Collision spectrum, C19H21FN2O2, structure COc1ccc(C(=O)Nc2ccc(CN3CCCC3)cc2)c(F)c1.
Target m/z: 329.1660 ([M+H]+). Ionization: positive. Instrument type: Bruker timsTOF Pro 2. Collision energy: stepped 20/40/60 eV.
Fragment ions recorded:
```text
95.030[0.05]
110.017[0.06]
153.036[1.00]
258.094[0.45]
```
